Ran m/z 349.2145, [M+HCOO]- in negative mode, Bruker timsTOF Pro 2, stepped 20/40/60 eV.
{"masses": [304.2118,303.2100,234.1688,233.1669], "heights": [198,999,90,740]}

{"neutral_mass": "304.2151", "formula": "C18H28N2O2", "fragments": "303.2100 C18H27N2O2-; 233.1669 C14H21N2O-", "smiles": "CCCC(=O)NCC(=O)NC(C)c1ccc(CC(C)C)cc1"}
